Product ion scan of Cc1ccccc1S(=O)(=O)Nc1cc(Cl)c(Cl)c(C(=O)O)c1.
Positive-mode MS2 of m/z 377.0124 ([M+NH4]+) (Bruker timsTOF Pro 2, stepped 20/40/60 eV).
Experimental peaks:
91.054; 24 [C7H7+]
132.961; 25
159.972; 31 [C6H4Cl2N+]
187.967; 100 [C7H4Cl2NO+]
341.976; 19 [C14H10Cl2NO3S+]
